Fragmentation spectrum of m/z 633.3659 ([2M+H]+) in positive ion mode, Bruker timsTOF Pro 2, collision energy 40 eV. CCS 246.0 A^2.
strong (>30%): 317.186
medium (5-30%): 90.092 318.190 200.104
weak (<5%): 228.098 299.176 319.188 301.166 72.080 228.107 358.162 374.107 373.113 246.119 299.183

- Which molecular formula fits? C18H24N2O3
- Structure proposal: CCC(CO)NC(=O)Cc1ccc(NC(=O)C2CC=CC2)cc1
